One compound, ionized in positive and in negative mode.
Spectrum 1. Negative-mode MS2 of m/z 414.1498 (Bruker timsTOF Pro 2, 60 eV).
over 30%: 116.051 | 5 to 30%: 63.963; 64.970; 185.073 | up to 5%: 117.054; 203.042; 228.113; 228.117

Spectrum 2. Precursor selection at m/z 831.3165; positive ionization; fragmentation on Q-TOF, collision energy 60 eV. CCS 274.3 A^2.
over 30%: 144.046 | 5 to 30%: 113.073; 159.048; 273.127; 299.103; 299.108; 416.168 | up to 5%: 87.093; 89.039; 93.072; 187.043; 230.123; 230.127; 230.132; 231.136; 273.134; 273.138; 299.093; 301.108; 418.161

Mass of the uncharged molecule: 415.1571 from 414.1498 as [M-H]-; 415.1546 from 831.3165 as [2M+H]+.
Formula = C21H25N3O4S
Fragments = from the [M-H]- precursor, 185.073 C11H9N2O-; 116.051 C8H6N-; 63.963 O2S-
Smiles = O=C(c1cc2ccccc2[nH]1)N1CCN(C(=O)C2CC23CCS(=O)(=O)CC3)CC1
